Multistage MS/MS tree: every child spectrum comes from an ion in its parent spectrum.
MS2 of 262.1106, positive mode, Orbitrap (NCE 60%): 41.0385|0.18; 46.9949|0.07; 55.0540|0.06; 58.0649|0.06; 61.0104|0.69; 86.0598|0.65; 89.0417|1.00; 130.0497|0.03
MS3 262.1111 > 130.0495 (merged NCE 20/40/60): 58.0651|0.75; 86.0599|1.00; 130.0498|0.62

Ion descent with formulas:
C11H20NO4S+ -(C6H12OS)-> C5H8NO3+
{"adduct": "[M+H]+", "formula": "C11H19NO4S", "smiles": "CSCC(C)C(=O)N1CCOCC1CC(=O)O"}
